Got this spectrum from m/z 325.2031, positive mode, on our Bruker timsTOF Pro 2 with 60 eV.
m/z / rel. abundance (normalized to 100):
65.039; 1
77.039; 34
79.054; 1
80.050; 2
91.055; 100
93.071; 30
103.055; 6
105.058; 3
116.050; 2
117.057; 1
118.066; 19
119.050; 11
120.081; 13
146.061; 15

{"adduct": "[M+H]+", "formula": "C19H24N4O", "smiles": "O=C(NCc1ccc(Cn2cccn2)cc1)NC(C1CC1)C1CC1"}
